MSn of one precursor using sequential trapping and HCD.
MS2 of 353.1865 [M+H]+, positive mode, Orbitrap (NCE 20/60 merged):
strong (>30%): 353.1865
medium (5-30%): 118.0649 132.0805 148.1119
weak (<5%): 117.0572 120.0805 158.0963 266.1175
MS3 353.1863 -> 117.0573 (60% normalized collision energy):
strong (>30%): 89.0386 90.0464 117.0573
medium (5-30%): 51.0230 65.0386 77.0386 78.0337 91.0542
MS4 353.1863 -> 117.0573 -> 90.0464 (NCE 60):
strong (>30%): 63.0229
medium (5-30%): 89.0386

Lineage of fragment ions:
C21H25N2O3+ -(C13H18NO3)-> C8H7N+ -(CHN)-> C7H6+
FORMULA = C21H24N2O3
NP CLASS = Alkaloids > Tryptophan alkaloids > Aspidosperma type
SMILES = COc1cc2c(cc1OC)N1C(=O)CC34C=CCN5CCC2C(CC3)C514
